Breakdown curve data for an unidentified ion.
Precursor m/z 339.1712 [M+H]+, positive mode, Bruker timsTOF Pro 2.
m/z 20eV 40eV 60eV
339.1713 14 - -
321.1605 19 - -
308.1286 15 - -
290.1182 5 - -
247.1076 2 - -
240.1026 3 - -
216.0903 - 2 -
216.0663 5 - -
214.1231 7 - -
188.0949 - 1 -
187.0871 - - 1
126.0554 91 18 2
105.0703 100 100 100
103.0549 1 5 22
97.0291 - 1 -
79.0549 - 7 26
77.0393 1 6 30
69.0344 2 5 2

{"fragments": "321.1605 C20H21N2O2+, 308.1286 C19H18NO3+, 126.0554 C6H8NO2+, 105.0703 C8H9+, 103.0549 C8H7+, 79.0549 C6H7+, 77.0393 C6H5+", "formula": "C20H22N2O3", "smiles": "CNC(=O)C1(C(=O)Nc2cccc(OCc3cccc(C)c3)c2)CC1"}
